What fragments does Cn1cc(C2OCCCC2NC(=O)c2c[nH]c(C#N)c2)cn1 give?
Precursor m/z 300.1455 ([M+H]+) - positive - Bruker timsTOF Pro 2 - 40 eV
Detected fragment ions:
83.049 ... 7.2 "C5H7O+"
83.061 ... 6.0 "C4H7N2+"
95.061 ... 100.0 "C5H7N2+"
109.076 ... 22.2 "C6H9N2+"
119.025 ... 42.3 "C6H3N2O+"
123.056 ... 9.5 "C6H7N2O+"
137.072 ... 43.0 "C7H9N2O+"
165.103 ... 68.3 "C9H13N2O+"
